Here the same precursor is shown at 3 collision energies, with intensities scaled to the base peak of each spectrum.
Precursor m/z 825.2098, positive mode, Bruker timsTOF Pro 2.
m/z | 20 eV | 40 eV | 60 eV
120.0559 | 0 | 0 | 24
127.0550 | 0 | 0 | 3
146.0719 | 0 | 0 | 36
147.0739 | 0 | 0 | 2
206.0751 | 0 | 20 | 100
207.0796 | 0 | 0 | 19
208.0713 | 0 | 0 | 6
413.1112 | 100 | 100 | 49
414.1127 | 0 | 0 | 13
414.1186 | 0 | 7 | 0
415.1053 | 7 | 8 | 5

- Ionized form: [2M+H]+
- Identify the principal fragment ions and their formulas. 206.0751 C10H12N3S+; 146.0719 C8H8N3+; 120.0559 C6H6N3+
- Best-fit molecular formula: C20H20N4O2S2
- Structure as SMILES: CSCCC(NS(=O)(=O)c1cccc2ccccc12)c1nnc2ccccn12
